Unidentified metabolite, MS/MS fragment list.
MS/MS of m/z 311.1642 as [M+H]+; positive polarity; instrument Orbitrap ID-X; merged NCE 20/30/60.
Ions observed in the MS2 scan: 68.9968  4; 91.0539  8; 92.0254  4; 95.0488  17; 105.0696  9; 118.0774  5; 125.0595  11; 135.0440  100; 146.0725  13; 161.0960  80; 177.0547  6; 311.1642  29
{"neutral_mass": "310.1569", "diagnostic_ions": "135.0440 = methylenedioxybenzyl or methoxybenzoyl", "formula": "C20H22O3", "groups": "ketone; methoxy; benzene ring", "name": "Avobenzone", "smiles": "COc1ccc(C(=O)CC(=O)c2ccc(C(C)(C)C)cc2)cc1"}
